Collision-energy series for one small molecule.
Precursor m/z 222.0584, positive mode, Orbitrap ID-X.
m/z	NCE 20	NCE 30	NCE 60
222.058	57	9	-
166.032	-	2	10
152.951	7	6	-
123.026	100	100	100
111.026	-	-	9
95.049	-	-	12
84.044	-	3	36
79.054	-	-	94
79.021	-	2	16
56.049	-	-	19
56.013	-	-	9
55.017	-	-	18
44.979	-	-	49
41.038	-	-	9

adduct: [M+H-H2O]+
fragments: 123.026 C7H7S+, 95.049 C6H7O+, 84.044 C4H6NO+, 56.049 C3H6N+, 55.017 C3H3O+
formula: C11H13NO3S
name: 4-oxo-4-{4H,5H,6H,7H-thieno[3,2-c]pyridin-5-yl}butanoic acid
smiles: O=C(O)CCC(=O)N1CCc2sccc2C1
